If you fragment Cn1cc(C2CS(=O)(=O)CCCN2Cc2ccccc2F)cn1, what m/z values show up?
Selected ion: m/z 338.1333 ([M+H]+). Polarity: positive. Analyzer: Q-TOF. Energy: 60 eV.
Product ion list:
83.0298=16; 107.0610=8; 109.0453=100 C7H6F+
